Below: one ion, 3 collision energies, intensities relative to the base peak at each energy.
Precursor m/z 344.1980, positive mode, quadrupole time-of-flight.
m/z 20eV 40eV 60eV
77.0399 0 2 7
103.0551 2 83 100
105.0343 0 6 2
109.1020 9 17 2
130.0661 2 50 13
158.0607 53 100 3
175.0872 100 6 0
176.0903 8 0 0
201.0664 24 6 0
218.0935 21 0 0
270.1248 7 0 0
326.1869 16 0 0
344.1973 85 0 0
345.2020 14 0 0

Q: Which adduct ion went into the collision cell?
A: [M+H]+
Q: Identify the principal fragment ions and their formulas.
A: 326.1869 C19H24N3O2+; 218.0935 C11H12N3O2+; 201.0664 C11H9N2O2+; 175.0872 C10H11N2O+; 158.0607 C10H8NO+; 130.0661 C9H8N+; 109.1020 C8H13+
Q: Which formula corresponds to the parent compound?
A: C19H25N3O3
Q: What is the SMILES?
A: c1ccccc1-c1nc(CNC(=O)NC2CC(C)(C)OC2(C)C)co1
